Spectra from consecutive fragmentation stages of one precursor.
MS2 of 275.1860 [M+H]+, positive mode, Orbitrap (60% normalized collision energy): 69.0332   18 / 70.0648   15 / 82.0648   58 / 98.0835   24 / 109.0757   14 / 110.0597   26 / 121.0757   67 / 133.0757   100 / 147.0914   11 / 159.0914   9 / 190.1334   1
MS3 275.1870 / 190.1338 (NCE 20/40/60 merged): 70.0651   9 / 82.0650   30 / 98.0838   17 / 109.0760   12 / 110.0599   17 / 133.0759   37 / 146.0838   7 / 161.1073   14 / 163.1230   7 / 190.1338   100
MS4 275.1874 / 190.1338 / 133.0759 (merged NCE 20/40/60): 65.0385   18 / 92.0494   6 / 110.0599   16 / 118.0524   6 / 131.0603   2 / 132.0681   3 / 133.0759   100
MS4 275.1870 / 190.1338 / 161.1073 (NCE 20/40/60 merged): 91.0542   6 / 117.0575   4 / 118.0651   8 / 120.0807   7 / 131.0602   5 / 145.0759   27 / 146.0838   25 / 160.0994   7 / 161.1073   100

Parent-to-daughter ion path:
C15H23N4O+, minus C4H7NO gives C11H16N3+, minus C3H7N gives C8H9N2+
C15H23N4O+, minus C4H7NO gives C11H16N3+, minus CH3N gives C10H13N2+
Q: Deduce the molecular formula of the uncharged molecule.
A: C15H22N4O
Q: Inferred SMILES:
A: CN1CCN(c2ncccc2CNC(=O)C2CC2)CC1
